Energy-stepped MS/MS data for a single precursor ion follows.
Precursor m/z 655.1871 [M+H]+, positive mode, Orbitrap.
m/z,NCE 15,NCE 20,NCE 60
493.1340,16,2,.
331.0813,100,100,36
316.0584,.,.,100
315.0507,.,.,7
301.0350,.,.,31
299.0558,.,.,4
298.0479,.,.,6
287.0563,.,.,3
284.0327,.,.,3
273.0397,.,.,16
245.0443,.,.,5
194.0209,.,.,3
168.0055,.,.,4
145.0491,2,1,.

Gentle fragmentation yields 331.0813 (C17H15O7+) as the main ion, while stronger fragmentation makes 316.0584 (C16H12O7+) the main ion.
Formula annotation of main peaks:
493.1340 C23H25O12+, 331.0813 C17H15O7+, 316.0584 C16H12O7+
Anyone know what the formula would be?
C29H34O17
Inferred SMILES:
COc1cc2occ(-c3ccc(OC4OC(COC5OC(CO)C(O)C(O)C5O)C(O)C(O)C4O)c(O)c3)c(=O)c2c(OC)c1O
